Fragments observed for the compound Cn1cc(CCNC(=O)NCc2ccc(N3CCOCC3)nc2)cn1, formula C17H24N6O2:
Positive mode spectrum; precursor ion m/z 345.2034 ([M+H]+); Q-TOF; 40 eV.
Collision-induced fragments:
{"mz": [106.065,109.076,121.076,132.069,133.076,152.082,165.103,176.083,177.103,220.109], "intensity": [3,2,4,4,2,5,10,9,100,14]}
